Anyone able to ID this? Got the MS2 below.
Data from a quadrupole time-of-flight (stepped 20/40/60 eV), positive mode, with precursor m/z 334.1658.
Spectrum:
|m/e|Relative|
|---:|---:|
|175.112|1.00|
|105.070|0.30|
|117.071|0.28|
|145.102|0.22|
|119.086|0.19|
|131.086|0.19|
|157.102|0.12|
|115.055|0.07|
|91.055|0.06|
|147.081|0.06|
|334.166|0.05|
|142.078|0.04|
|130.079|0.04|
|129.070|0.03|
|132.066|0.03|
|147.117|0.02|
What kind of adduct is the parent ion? [M+H]+. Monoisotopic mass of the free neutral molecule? 333.1576. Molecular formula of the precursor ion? C18H24NO5+. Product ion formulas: 175.112 C12H15O+; 157.102 C12H13+; 145.102 C11H13+; 131.086 C10H11+; 119.086 C9H11+; 117.071 C9H9+; 115.055 C9H7+; 105.070 C8H9+. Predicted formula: C18H23NO5. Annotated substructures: carboxylic acid, amide, benzene ring, morpholine. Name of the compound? 4-[4-(4-methylphenyl)oxane-4-carbonyl]morpholine-2-carboxylic acid. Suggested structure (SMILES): Cc1ccc(C2(C(=O)N3CCOC(C(=O)O)C3)CCOCC2)cc1.
